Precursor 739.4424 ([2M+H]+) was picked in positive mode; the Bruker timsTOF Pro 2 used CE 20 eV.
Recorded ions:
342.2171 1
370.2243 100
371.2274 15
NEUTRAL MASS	369.2165
FORMULA	C20H27N5O2
GROUPS	amide, secondary amine, benzene ring, piperidine
SMILES	Cc1c(C(=O)N2CCC(Oc3ccccc3)CC2)nnn1C1CCNCC1
